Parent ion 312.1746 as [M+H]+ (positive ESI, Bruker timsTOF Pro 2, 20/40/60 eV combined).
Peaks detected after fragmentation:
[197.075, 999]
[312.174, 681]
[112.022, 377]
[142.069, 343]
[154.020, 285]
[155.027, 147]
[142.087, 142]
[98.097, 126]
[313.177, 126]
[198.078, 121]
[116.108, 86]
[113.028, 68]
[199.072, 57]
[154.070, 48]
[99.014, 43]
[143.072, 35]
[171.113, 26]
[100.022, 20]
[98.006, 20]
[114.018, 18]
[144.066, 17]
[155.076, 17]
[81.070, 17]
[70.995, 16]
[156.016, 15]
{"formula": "C15H25N3O2S", "smiles": "CC(C)Cc1ncc(CNC(=O)N2CCC(C(C)O)C2)s1", "name": "3-(1-hydroxyethyl)-N-{[2-(2-methylpropyl)-1,3-thiazol-5-yl]methyl}pyrrolidine-1-carboxamide"}
